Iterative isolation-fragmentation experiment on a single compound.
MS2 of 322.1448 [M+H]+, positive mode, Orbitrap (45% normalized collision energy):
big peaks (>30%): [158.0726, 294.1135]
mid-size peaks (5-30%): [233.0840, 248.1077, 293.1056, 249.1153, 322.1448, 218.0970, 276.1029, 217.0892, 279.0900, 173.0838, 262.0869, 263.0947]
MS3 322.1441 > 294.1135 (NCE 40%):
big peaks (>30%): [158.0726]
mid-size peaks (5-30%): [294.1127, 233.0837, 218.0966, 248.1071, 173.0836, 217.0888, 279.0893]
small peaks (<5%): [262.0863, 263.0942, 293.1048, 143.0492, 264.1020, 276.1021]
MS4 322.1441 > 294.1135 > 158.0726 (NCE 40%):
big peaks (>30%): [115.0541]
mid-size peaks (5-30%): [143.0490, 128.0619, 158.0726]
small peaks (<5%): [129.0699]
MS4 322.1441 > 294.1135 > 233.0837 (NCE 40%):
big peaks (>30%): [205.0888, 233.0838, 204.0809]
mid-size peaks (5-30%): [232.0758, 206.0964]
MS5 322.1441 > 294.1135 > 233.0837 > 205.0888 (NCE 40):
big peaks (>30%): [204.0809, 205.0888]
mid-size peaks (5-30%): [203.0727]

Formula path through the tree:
C20H20NO3+ -(C2H4)-> C18H16NO3+ -(C7H6NO2)-> C11H10O+
C20H20NO3+ -(C2H4)-> C18H16NO3+ -(C2H5O2)-> C16H11NO+ -(CO)-> C15H11N+
Question: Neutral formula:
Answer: C20H19NO3
Question: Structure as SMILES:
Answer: CCOC(=O)c1cccc(Nc2cc(OC)cc3ccccc23)c1
Question: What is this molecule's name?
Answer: CDC25B-IN-1
